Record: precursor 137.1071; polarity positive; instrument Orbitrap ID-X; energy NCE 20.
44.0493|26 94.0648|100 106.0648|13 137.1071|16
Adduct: [M+H]+
Neutral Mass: 136.1000
Candidate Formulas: C8H12N2 (-1.7 ppm)
Formula: C8H12N2
Precursor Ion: C8H13N2+
Rdbe: 4
Class: Amines
Np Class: Alkaloids; Nicotinic acid alkaloids; Pyridine alkaloids
Name: betahistine
Smiles: CNCCc1ccccn1
Reported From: Caenorhabditis elegans
